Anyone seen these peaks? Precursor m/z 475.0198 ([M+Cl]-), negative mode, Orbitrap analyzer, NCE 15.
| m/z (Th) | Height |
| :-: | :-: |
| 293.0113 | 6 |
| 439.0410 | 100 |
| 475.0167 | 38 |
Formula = C18H12ClF3N4O4
Class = Quinolines and derivatives / Quinoline carboxylic acids
Groups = carboxylic acid, alcohol, aniline nitrogen, benzene ring, pyridine, aryl fluoride, aryl chloride
Smiles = Nc1nc(-n2cc(C(=O)O)c(=O)c3cc(F)c(N4CC(O)C4)c(Cl)c32)c(F)cc1F
Name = Delafloxacin
